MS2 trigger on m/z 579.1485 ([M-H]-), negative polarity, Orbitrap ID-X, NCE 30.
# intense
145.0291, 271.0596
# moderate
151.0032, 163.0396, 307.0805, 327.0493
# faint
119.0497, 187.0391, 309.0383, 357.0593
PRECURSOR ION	C30H27O12-
FORMULA	C30H28O12
CLASS	Phenylpropanoids and polyketides > Flavonoids > Flavonoid glycosides
GROUPS	ester; ketone; phenol; alcohol; benzene ring
NAME	7-[3-O-(4-Hydroxycinnamoyl)-beta-D-glucopyranosyloxy]-4',5-dihydroxyflavanone
SMILES	C(=O)(C=Cc1ccc(O)cc1)OC1C(O)C(CO)OC(Oc2cc(O)c3c(c2)OC(c2ccc(O)cc2)CC3=O)C1O
MAIN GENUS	Mabea
